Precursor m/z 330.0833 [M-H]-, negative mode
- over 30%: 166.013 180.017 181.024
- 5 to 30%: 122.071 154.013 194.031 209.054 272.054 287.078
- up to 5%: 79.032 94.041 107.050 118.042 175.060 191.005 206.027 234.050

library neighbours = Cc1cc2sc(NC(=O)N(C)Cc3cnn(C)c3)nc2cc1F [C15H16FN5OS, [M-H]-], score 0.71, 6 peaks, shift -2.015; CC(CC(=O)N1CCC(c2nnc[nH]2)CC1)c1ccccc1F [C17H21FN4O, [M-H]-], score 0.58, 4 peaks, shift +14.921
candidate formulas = C15H14FN5OS (+0.8 ppm), C10H18FNO10 (-2.7 ppm), C16H15FN3O2P (+6.0 ppm); 63 CHNOPSFCl formulas within 10 ppm
formula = C15H14FN5OS
fragments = 181.024 C8H6FN2S-; 180.017 C8H5FN2S-; 166.013 C8H5FNS-
smiles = Cc1cc2sc(NC(=O)N(C)Cc3cnccn3)nc2cc1F
instrument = Bruker timsTOF Pro 2
collision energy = 40 eV
ccs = 179.8
